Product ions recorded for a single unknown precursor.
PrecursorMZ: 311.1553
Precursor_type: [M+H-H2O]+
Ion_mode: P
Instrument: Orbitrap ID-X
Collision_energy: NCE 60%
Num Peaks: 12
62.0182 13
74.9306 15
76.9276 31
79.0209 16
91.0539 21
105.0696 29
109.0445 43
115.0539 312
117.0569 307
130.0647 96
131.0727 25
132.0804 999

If [M+H-H2O]+ is correct, the neutral compound is 311.1553 + 17.0033 = 328.1586 Da.
5 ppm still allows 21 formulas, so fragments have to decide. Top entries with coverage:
C19H21FN2O2 -0.4 ppm, 96%
C9H19F3N8O2 +0.9 ppm, 22%
C22H20N2O +3.1 ppm, 94%
C16H22F2N2O3 -3.8 ppm, 96%
C12H18F2N8O +4.3 ppm, 96%
Spectrum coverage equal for C19H21FN2O2 and C16H22F2N2O3. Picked C19H21FN2O2, -0.4 ppm, RDBE 10.
Consistent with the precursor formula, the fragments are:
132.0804 C9H10N+, loss of C10H10FNO
130.0647 C9H8N+, loss of C10H12FNO
117.0569 C8H7N+, loss of C11H13FNO
115.0539 C9H7+, loss of C10H13FN2O
109.0445 C7H6F+, loss of C12H14N2O; fluorobenzyl
Fragments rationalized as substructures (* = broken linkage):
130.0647 *NC1Cc2ccccc2C1*
115.0539 *C1Cc2ccccc2C1*
109.0445 *Cc1ccccc1F
The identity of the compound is CC(Cc1ccccc1F)NC(=O)NC1Cc2ccccc2C1O, formula C19H21FN2O2.
